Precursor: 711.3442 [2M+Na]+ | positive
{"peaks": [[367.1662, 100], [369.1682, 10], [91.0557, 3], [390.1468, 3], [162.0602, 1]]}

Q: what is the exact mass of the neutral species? 344.1770
Empirical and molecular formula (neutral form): C16H28N2O4S
Formula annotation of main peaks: 367.1662 C16H28N2NaO4S+; 91.0557 C7H7+
Sum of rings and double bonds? 4
functional_groups: amide, sulfonamide, piperidine, pyrrolidine
Give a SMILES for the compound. CS(=O)(=O)N1CCCCC1C(=O)N1CCC(C2CCOCC2)C1
Name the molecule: 1-methanesulfonyl-2-[3-(oxan-4-yl)pyrrolidine-1-carbonyl]piperidine
Instrument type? Bruker timsTOF Pro 2
Energy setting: 60 eV
Collision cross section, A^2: 266.3
